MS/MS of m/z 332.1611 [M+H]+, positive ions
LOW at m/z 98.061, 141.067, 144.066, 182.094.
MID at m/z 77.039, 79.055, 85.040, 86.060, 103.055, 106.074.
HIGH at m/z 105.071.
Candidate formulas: C10H27ClN5O3P (-0.5 ppm), C17H21N3O4 (+1.9 ppm), C16H26ClNO4 (-3.7 ppm), C10H26N3O7P (+9.0 ppm), C15H20F3N3O2 (+9.2 ppm); 44 CHNOPSFCl formulas within 10 ppm
What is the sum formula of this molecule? C17H21N3O4
Putative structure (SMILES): Cc1nnc(C2COCCN2C(=O)COCCc2ccccc2)o1
MS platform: Bruker timsTOF Pro 2
Collision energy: 40 eV
CCS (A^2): 170.6
